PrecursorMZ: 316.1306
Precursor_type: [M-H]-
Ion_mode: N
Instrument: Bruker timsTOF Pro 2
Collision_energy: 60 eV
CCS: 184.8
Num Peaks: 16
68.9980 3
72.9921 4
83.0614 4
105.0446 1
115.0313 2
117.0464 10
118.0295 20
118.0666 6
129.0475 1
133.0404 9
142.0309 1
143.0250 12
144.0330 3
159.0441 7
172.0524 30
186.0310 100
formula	C16H19N3O4
smiles	CC(C)c1noc(-c2ccc(NC(=O)C3COCCO3)cc2)n1
